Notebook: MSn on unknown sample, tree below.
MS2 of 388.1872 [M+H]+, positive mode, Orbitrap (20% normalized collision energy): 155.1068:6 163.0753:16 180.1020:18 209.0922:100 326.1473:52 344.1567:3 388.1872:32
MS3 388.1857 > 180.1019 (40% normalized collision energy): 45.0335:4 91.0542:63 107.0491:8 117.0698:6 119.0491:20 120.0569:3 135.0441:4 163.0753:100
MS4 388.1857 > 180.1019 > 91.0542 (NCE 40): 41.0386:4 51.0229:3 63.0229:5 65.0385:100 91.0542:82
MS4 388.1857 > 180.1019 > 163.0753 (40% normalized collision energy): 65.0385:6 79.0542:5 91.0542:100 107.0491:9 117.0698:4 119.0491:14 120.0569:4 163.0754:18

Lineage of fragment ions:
C20H26N3O5+ -(C10H12N2O3)-> C10H14NO2+ -(C3H7NO2)-> C7H7+
C20H26N3O5+ -(C10H12N2O3)-> C10H14NO2+ -(H3N)-> C10H11O2+
Formula	C20H25N3O5
Smiles	O=C(CCN1C(=O)NC2(CCCC2)C1=O)NCCc1ccc2c(c1)OCCO2
